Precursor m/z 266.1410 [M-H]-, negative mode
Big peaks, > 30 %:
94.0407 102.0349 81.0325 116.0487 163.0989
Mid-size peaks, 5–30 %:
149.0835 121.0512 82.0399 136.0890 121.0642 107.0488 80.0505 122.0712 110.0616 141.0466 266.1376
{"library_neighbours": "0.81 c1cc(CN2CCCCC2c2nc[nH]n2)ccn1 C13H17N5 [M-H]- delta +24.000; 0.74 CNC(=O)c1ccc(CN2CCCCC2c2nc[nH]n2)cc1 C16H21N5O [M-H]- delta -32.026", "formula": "C15H17N5", "fragments": "163.0989 C8H11N4-, 149.0835 C7H9N4-, 121.0512 C5H5N4-, 116.0487 C8H6N-, 102.0349 C7H4N-, 94.0407 C4H4N3-, 82.0399 C3H4N3-, 81.0325 C3H3N3-", "smiles": "N#Cc1cccc(CN2CCCCC2c2nnc[nH]2)c1", "instrument": "Bruker timsTOF Pro 2", "collision_energy": "40 eV", "ccs": "186.5"}
